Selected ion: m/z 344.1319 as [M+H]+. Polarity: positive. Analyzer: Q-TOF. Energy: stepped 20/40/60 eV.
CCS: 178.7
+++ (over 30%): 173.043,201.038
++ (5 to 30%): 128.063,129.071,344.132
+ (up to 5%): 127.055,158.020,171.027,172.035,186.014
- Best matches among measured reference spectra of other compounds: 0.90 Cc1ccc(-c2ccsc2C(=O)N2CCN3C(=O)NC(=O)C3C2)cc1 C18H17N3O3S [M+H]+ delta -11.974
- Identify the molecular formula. C19H21NO3S
- Which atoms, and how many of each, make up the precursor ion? C19H22NO3S+
- Propose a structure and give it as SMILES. COC(=O)C1CCN(C(=O)c2sccc2-c2ccc(C)cc2)CC1
